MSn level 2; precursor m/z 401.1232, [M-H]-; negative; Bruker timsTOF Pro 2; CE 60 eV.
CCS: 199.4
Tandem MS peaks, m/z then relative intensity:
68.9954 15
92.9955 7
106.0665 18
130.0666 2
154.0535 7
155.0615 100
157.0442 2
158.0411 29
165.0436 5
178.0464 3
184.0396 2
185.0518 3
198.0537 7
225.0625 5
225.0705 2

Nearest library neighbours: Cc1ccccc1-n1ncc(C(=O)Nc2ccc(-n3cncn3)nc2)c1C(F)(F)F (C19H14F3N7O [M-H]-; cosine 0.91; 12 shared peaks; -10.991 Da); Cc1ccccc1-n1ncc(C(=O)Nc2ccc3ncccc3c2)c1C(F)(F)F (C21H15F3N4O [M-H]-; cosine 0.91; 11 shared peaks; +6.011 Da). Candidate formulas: C20H17F3N4O2 (+0.3 ppm), C15H31O6PS2 (+1.3 ppm), C15H28FO7PS (+6.8 ppm); 171 CHNOPSFCl formulas within 10 ppm. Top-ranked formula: C20H17F3N4O2. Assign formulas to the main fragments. 155.0615 C10H7N2-; 106.0665 C7H8N-; 68.9954 CF3-. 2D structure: c1cc(NC(=O)c2cnn(-c3ccccc3C)c2C(F)(F)F)ccc1CC(N)=O.
